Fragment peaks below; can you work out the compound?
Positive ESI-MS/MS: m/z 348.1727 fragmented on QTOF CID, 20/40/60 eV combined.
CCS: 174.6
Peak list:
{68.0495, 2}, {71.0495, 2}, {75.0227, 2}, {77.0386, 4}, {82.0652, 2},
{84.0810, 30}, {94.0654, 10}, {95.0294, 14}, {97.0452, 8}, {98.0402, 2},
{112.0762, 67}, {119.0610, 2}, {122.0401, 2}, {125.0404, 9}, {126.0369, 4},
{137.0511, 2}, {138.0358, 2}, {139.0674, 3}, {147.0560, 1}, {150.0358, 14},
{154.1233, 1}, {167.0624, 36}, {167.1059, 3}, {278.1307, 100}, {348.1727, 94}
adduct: [M+H]+
formula: C18H22FN3O3
name: 1-(4-{3-[(4-fluorophenoxy)methyl]-1,2,4-oxadiazol-5-yl}piperidin-1-yl)-2-methylpropan-1-one
smiles: CC(C)C(=O)N1CCC(c2nc(COc3ccc(F)cc3)no2)CC1
